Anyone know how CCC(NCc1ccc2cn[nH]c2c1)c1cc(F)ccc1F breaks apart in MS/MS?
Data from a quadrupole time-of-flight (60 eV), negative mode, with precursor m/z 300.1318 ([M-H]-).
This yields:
(117.0478 7)
(130.0519 100)
(131.0615 4)
(144.0561 58)
CCS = 174.6
